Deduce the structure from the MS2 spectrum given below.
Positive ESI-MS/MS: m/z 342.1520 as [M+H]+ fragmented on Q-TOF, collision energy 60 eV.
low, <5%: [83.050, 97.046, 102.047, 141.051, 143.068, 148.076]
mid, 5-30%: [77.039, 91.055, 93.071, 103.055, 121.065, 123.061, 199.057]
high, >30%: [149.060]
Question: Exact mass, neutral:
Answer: 341.1439
Question: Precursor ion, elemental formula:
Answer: C17H22F2NO4+
Question: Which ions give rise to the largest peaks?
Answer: 199.057 C10H9F2O2+; 123.061 C8H8F+; 121.065 C8H9O+; 103.055 C8H7+
Question: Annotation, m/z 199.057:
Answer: C10H9F2O2+
Question: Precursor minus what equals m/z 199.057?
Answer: C7H13NO2
Question: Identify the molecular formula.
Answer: C17H21F2NO4
Question: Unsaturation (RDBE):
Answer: 7
Question: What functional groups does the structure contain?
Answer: amide, benzene ring, morpholine
Question: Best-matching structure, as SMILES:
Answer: Cc1cc(C(=O)N2CCOCC23CCOC3)cc(C)c1OC(F)F
